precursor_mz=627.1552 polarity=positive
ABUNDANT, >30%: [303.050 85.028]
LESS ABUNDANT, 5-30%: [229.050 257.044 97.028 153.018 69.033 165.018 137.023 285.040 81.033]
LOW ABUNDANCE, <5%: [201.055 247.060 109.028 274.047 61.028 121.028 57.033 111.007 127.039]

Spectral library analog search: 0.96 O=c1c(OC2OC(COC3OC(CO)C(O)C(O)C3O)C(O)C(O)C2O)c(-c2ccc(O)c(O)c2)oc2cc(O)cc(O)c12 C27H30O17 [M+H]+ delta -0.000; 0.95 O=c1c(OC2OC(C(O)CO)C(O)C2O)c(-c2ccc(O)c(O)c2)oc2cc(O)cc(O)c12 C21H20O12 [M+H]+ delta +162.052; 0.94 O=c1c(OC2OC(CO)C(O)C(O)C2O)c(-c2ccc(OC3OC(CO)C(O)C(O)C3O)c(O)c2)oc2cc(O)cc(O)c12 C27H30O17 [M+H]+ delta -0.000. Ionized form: [M+H]+. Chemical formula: C27H30O17. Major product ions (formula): 303.050 C15H11O7+; 257.044 C14H9O5+; 165.018 C8H5O4+; 153.018 C7H5O4+; 137.023 C7H5O3+; 97.028 C5H5O2+; 85.028 C4H5O2+; 69.033 C4H5O+. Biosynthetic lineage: Shikimates and Phenylpropanoids > Flavonoids > Flavonols. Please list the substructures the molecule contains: phenol; alcohol; glycoside; benzene ring. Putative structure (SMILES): O=c1c(OC2OC(CO)C(OC3OC(CO)C(O)C(O)C3O)C(O)C2O)c(-c2ccc(O)c(O)c2)oc2cc(O)cc(O)c12. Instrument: Orbitrap ID-X. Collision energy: 60% (normalized).
